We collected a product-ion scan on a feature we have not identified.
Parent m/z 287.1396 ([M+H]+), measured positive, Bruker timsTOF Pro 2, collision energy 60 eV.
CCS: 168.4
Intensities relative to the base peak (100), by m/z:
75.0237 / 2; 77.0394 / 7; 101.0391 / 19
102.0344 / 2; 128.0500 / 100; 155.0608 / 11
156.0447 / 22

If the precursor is [M+H]+, then M = 287.1396 - 1.0073 = 286.1323 Da.
Got 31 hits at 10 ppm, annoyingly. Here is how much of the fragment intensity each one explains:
C7H20FN6O3P +1.6 ppm, 93%
C16H18N2O3 +2.0 ppm, 100%
C8H22N4O5S +4.3 ppm, 82%
C7H23N6O2PS -6.1 ppm, 80%
C14H15FN6 -6.6 ppm, 86%
Looks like C16H18N2O3 is the answer: fragments fit, +2.0 ppm, RDBE 9.
Working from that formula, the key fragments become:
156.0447 C10H6NO+, loss of C6H13NO2
155.0608 C10H7N2+, loss of C6H12O3
128.0500 C9H6N+, loss of C7H13NO3
77.0394 C6H5+, loss of C10H14N2O3; phenyl
The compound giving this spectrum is N-[4-(hydroxymethyl)oxan-4-yl]quinoline-8-carboxamide, C16H18N2O3, SMILES O=C(NC1(CO)CCOCC1)c1cccc2cccnc12.
Some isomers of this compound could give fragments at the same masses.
